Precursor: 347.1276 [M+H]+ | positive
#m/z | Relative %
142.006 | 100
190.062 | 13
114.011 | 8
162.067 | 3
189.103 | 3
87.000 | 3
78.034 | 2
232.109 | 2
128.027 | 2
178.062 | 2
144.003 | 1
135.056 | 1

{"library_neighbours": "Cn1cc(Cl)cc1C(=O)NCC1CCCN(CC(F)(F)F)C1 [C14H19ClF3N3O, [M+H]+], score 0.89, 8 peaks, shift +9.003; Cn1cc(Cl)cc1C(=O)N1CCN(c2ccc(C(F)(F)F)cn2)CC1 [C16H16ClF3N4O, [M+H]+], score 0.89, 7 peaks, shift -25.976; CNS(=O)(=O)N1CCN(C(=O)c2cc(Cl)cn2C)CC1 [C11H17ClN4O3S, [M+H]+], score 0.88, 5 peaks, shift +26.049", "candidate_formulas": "C20H20F2OS (+0.1 ppm), C17H19ClN4O2 (+1.9 ppm), C12H19FN6O3S (-5.8 ppm), C14H19FN2O7 (+7.8 ppm); 89 CHNOPSFCl formulas within 10 ppm", "formula": "C17H19ClN4O2", "fragments": "190.062 C9H8N3O2+, 189.103 C11H13N2O+, 162.067 C8H8N3O+, 142.006 C6H5ClNO+, 114.011 C5H5ClN+", "smiles": "Cn1cc(Cl)cc1C(=O)Nc1cc(C(N)=O)ccc1N1CCCC1", "instrument": "Bruker timsTOF Pro 2", "collision_energy": "40 eV", "ccs": "186.6"}
